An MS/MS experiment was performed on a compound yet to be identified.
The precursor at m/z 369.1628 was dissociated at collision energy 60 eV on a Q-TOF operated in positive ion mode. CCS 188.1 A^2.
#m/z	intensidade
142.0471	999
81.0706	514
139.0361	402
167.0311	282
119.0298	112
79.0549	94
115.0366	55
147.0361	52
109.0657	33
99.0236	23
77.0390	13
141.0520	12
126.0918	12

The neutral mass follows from [M+H]+ as 369.1628 - 1.0073 = 368.1555 Da.
82 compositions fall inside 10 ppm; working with C18H22F2N2O4 (+2.1 ppm; RDBE 8).
What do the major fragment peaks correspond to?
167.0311 C9H5F2O+, loss of C9H18N2O3
142.0471 C7H6F2N+, loss of C11H17NO4
139.0361 C8H5F2+, loss of C10H18N2O4
115.0366 C6H5F2+, loss of C12H18N2O4
81.0706 C6H9+, loss of C12H14F2N2O4
Portions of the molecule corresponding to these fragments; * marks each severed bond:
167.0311 *C(=O)CC(*)c1ccc(F)cc1F
142.0471 *NC(*)c1ccc(F)cc1F
139.0361 *CC(*)c1ccc(F)cc1F
115.0366 *c1ccc(F)cc1F
Top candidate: 4-[3-(2,4-difluorophenyl)-3-acetamidopropanamido]cyclohexane-1-carboxylic acid, C18H22F2N2O4, SMILES CC(=O)NC(CC(=O)NC1CCC(C(=O)O)CC1)c1ccc(F)cc1F
